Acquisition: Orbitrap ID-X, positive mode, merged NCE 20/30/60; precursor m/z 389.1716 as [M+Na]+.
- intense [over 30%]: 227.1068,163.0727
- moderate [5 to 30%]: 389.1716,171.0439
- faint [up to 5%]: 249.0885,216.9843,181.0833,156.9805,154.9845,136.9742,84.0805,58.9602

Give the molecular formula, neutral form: C23H26O4
Top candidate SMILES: CC1(C)CC(=O)C(C2C3=C(CC(C)(C)CC3=O)Oc3ccccc32)C(=O)C1
